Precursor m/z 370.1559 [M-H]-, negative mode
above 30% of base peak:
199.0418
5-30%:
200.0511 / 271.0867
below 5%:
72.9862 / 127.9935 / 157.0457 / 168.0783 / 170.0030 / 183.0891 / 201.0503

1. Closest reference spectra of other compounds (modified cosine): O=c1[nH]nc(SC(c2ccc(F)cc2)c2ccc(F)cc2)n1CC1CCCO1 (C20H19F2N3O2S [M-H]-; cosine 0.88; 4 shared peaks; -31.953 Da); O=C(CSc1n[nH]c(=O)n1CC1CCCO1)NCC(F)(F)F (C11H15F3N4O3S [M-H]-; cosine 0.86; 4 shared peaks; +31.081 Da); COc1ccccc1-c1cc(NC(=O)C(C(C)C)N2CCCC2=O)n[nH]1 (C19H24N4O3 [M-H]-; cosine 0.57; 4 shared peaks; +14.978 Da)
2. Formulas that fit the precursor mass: C15H25N5O4S (+1.2 ppm), C8H22F5N9S (-2.0 ppm), C14H30ClN3O4S (-3.7 ppm); 68 CHNOPSFCl formulas within 10 ppm
3. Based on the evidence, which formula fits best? C15H25N5O4S
4. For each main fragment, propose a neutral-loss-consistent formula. 271.0867 C10H15N4O3S-, 157.0457 C6H9N2OS-
5. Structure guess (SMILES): CC(Sc1n[nH]c(=O)n1CC1CCCO1)C(=O)NC(=O)NC(C)(C)C
6. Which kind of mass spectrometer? Bruker timsTOF Pro 2
7. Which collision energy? 40 eV
8. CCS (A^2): 193.1
